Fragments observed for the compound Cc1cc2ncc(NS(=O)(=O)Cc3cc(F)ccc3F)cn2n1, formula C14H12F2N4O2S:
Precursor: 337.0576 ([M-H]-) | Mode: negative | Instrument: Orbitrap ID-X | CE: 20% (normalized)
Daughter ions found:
{"ions": [[146.0591,5,"C7H6N4-"],[210.0207,19],[253.0884,10],[269.0834,9],[273.0946,3],[337.0565,100,"C14H11F2N4O2S-"]]}
